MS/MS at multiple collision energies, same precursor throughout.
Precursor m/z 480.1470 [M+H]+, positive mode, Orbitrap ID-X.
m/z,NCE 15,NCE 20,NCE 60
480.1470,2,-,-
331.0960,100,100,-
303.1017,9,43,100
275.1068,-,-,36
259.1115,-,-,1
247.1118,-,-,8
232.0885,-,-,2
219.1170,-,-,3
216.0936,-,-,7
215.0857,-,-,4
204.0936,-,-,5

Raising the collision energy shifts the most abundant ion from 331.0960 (C21H15O4+) to 303.1017 (C20H15O3+).
FRAGMENTS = 331.0960 C21H15O4+, 303.1017 C20H15O3+, 275.1068 C19H15O2+
FORMULA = C26H25NO6S
SMILES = CSCCC(NC(=O)Cc1c(C)c2cc3c(-c4ccc(C)cc4)coc3cc2oc1=O)C(=O)O
NAME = EiM07-29218
